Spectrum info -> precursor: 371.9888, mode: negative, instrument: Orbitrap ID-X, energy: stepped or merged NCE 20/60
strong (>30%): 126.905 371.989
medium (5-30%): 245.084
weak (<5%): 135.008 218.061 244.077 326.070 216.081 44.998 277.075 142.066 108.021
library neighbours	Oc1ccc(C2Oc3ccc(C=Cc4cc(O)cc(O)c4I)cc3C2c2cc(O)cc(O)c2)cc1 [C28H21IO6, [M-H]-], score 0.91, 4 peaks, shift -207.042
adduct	[M-H]-
formula	C17H12INO
precursor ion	C17H11INO-
fragments	245.084 C17H11NO-; 126.905 I-
diagnostic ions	126.905 = iodide
smiles	O=C(c1ccc(I)cc1)c1c[nH]cc1-c1ccccc1
